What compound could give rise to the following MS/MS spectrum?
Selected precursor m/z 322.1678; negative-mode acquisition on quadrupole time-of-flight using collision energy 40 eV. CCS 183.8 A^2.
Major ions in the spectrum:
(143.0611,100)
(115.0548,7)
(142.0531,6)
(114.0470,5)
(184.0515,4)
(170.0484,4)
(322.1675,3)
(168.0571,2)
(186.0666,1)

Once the [M-H]- adduct is accounted for, M = 322.1678 + 1.0073 = 323.1751 Da.
Q: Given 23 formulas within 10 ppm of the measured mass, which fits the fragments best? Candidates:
C18H21N5O +1.4 ppm, 100%
C15H22FN5O2 -2.1 ppm, 97%
C16H26N3O2P -3.7 ppm, 97%
C17H26ClN3O -4.2 ppm, 94%
C15H25N5OS -9.0 ppm, 95%
The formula C18H21N5O best accounts for the observed fragments, at +1.4 ppm and RDBE 11.
Fragments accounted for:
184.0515 C10H6N3O-, loss of C8H14N2
143.0611 C9H7N2-, loss of C9H13N3O
142.0531 C9H6N2-, loss of C9H14N3O
Identification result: N-[1-(1-ethyl-1H-pyrazol-4-yl)propyl]-3-phenyl-1H-pyrazole-4-carboxamide (C18H21N5O) with SMILES CCC(NC(=O)c1c[nH]nc1-c1ccccc1)c1cnn(CC)c1.
